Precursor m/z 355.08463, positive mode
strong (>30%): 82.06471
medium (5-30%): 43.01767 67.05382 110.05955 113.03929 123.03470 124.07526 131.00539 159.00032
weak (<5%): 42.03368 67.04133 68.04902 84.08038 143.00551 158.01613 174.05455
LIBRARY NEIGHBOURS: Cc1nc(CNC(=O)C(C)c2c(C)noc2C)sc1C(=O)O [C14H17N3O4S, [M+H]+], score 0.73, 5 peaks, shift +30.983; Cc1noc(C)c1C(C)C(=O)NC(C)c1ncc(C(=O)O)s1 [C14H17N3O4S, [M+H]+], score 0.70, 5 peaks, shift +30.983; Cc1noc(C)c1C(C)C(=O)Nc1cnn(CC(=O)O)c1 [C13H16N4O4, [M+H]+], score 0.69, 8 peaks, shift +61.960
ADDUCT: [M+H]+
FORMULA: C16H16ClFN2O4
PRECURSOR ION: C16H17ClFN2O4+
FRAGMENTS: 159.00032 C7H5ClFO+; 131.00539 C6H5ClF+; 124.07526 C7H10NO+; 82.06471 C5H8N+; 43.01767 C2H3O+
SMILES: Cc1noc(C)c1C(C)C(=O)NC(C(=O)O)c1ccc(Cl)c(F)c1
INSTRUMENT: Orbitrap ID-X
COLLISION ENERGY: NCE 60%
